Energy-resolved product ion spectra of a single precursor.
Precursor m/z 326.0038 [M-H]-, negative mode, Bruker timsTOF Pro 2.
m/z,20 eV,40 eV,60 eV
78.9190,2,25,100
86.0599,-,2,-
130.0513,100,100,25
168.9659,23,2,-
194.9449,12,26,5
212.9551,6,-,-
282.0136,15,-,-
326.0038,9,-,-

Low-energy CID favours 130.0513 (C5H8NO3-), whereas high-energy CID favours 78.9190 (Br-).
Fragments	282.0136 C12H13BrNO2-, 194.9449 C8H4BrO-, 168.9659 C7H6Br-, 130.0513 C5H8NO3-, 78.9190 Br-
Formula	C13H14BrNO4
Smiles	O=C(O)C1COCCN1C(=O)Cc1cccc(Br)c1
